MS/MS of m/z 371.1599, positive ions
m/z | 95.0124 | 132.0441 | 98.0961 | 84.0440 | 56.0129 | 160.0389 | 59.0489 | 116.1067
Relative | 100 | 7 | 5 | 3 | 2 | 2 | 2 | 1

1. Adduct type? [M+H]+
2. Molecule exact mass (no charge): 370.1529
3. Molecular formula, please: C20H22N2O5
4. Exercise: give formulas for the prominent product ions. 132.0441 C8H6NO+, 98.0961 C6H12N+, 95.0124 C5H3O2+
5. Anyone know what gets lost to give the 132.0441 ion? C12H17NO4
6. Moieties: amide, benzene ring, morpholine, furan
7. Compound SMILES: c12ccccc1OC(C(=O)N1CC(C)OC(C)C1)CN2C(=O)c1ccco1
8. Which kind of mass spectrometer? Orbitrap ID-X
9. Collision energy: NCE 60%
